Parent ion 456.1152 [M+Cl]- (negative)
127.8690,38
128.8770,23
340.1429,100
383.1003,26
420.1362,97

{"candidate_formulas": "C23H23N3O3S (-0.5 ppm), C18H30Cl2N3O2P (+1.3 ppm), C14H29ClFN3O6S (+2.0 ppm); 86 CHNOPSFCl formulas within 5 ppm", "formula": "C23H23N3O3S", "smiles": "CS(=O)(=O)N1CCCc2cc(C(=O)Nc3ccc(Cc4ccncc4)cc3)ccc21", "instrument": "Orbitrap ID-X", "collision_energy": "NCE 15/20/60 merged"}
